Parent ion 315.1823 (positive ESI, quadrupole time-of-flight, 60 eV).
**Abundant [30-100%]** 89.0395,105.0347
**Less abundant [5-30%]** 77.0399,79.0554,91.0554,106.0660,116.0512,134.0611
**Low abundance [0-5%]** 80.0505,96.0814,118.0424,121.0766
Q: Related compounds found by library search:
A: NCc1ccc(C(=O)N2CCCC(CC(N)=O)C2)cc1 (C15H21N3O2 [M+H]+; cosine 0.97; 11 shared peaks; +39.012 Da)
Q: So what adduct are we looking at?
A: [M+H]+
Q: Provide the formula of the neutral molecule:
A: C17H22N4O2
Q: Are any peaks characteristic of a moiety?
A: 105.0347 = benzoyl; 91.0554 = benzyl/tropylium; 77.0399 = phenyl
Q: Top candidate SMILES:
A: Cc1nc(CC2CCCN(C(=O)c3ccc(CN)cc3)C2)no1
